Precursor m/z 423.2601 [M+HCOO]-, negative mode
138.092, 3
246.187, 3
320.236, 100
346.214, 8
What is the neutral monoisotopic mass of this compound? 378.2631. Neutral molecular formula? C20H34N4O3. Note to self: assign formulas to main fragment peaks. 346.214 C19H28N3O3-, 320.236 C18H30N3O2-, 138.092 C8H12NO-. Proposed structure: CNC(=O)NCC(=O)NCC1CCC(CNC(=O)C2CCC3CC3C2)CC1. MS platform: Bruker timsTOF Pro 2. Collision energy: 40 eV. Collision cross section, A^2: 204.8.
